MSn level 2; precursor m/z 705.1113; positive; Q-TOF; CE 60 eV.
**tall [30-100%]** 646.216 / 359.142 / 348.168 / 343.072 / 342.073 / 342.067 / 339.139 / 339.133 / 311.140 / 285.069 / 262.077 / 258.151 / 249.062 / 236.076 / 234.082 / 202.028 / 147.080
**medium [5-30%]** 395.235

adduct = [2M+Na]+
formula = C14H16ClN3O3S
precursor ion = C28H32Cl2N6NaO6S2+
smiles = Cn1c(NC(=O)C2(S(C)(=O)=O)CCC2)nc2c(Cl)cccc21
name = N-(4-chloro-1-methyl-1H-1,3-benzodiazol-2-yl)-1-methanesulfonylcyclobutane-1-carboxamide
